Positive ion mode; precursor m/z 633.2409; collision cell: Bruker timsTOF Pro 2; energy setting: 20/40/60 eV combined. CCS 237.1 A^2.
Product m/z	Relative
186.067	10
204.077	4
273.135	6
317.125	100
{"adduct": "[2M+H]+", "formula": "C15H16N4O4", "fragments": "317.125 C15H17N4O4+, 273.135 C14H17N4O2+, 186.067 C10H8N3O+", "smiles": "Cc1cc(-n2cncn2)ccc1C(=O)N1CCOCC1C(=O)O"}
